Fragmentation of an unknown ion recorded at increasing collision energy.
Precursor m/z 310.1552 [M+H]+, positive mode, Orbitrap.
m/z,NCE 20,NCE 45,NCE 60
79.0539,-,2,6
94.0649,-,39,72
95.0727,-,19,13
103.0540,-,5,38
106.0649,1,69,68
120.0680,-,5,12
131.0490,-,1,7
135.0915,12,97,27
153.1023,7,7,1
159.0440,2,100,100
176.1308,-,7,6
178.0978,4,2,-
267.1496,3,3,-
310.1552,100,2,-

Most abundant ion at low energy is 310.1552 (C18H20N3O2+); at high energy it is 159.0440 (C10H7O2+).
{"formula": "C18H19N3O2", "smiles": "Cc1c(C(=O)NCc2cccc(N(C)C)n2)oc2ccccc12"}
